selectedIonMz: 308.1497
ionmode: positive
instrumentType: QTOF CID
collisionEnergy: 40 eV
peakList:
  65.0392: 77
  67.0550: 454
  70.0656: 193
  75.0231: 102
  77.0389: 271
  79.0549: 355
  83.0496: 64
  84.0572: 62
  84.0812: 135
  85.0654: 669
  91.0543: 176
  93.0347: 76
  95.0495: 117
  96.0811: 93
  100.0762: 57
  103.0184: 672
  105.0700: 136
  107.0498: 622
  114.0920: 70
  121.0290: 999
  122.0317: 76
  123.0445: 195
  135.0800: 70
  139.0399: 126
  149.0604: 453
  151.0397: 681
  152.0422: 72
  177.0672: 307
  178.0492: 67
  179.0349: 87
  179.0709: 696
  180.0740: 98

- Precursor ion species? [M+H]+
- What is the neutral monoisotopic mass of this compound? 307.1420
- Fragmentation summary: 179.0709 C10H11O3+, 151.0397 C8H7O3+, 149.0604 C9H9O2+, 121.0290 C7H5O2+, 107.0498 C7H7O+, 103.0184 C7H3O+, 85.0654 C5H9O+, 67.0550 C5H7+
- From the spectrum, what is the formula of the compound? C16H21NO5
- Rings/DBs: 7
- Identify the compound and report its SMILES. c1(C(=O)OCC)ccc(OCC(=O)NCC2CCCO2)cc1
